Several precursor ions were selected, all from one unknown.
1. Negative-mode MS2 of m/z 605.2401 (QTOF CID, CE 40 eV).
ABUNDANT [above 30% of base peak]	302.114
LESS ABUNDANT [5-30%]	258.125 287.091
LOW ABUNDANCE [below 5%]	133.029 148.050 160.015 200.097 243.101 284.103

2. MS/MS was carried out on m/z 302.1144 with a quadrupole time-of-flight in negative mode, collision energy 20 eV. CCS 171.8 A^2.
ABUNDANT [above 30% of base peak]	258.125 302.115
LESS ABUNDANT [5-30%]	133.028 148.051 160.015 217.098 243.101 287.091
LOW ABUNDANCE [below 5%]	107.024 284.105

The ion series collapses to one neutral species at 303.1237 from 605.2401 as [2M-H]-; 303.1217 from 302.1144 as [M-H]-.
{"formula": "C15H17N3O4", "fragments": "from the [M-H]- precursor, 287.091 C14H13N3O4-; 258.125 C14H16N3O2-; 217.098 C12H13N2O2-; 160.015 C7H2N3O2-; 133.028 C8H5O2-", "smiles": "Cc1noc2ncc(NC(=O)C3CCCC(C(=O)O)C3)cc12"}
